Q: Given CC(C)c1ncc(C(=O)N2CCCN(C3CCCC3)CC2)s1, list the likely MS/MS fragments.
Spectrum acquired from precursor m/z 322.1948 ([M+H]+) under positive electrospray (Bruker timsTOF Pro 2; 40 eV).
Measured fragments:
**Tall (above 30% of base peak)** 154.0330 [C7H8NOS+]	126.0381 [C6H8NS+]
**Medium (5-30%)** 211.0907 [C10H15N2OS+]
**Short (below 5%)** 83.9908 [C3H2NS+]	254.1328 [C12H20N3OS+]	124.1130 [C8H14N+]	237.1067 [C12H17N2OS+]	197.0752 [C9H13N2OS+]
Ion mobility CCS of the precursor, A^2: 180.5
